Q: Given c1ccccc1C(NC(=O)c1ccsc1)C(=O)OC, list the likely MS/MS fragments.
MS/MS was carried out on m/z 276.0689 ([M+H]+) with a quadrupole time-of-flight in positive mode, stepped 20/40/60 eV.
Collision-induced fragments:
82.995 = 12;
91.055 = 2;
110.990 = 100;
121.065 = 9;
149.061 = 6;
216.048 = 11
